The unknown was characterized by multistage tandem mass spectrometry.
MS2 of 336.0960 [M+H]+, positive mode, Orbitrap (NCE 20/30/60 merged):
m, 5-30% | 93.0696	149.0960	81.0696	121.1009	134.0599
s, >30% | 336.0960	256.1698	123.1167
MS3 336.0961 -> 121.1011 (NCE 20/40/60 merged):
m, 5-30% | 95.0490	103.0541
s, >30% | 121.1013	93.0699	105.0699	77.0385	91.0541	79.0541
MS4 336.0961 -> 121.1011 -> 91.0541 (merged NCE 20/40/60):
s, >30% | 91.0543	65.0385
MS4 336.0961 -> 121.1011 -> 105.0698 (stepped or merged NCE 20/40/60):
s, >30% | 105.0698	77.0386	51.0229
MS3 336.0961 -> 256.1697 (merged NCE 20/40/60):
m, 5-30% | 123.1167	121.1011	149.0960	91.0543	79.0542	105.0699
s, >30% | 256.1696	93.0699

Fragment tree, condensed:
C17H23BrNO+ -(C8H10BrNO)-> C9H13+ -(C2H6)-> C7H7+
C17H23BrNO+ -(C8H10BrNO)-> C9H13+ -(CH4)-> C8H9+
C17H23BrNO+ -(BrH)-> C17H22NO+
Top-ranked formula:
C17H22BrNO
Canonical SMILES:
Cc1cccc(NC(=O)C23CCC(C)(C2Br)C3(C)C)c1
